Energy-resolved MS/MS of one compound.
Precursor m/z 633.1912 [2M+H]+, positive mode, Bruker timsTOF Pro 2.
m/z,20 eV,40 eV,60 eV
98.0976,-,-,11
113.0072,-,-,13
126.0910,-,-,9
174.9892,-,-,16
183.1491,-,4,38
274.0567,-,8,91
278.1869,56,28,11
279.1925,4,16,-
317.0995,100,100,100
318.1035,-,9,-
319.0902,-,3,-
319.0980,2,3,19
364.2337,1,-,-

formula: C13H20N2O3S2
smiles: CC1NCCCC1C(=O)NCc1ccc(S(C)(=O)=O)s1
